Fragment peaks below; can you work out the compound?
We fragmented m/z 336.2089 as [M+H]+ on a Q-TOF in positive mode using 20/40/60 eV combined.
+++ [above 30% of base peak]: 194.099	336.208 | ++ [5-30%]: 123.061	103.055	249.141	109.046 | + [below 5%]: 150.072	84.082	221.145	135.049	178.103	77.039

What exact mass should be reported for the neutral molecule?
335.2009
Determine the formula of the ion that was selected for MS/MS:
C18H27FN3O2+
Main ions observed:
249.141 C14H18FN2O+, 194.099 C11H13FNO+, 150.072 C9H9FN+, 109.046 C7H6F+, 84.082 C5H10N+
Assign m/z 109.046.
C7H6F+
What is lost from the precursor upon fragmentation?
C4H9NO (morpholine) to 249.141
Telltale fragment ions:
109.046 = fluorobenzyl; 84.082 = tetrahydropyridinium (piperidine type)
Predicted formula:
C18H26FN3O2
Calc. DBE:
7
Substructure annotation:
amide, secondary amine, tertiary amine, benzene ring, piperidine, morpholine, aryl fluoride
Any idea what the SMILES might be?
CNC1CCCN(C(=O)C(c2ccccc2F)N2CCOCC2)C1
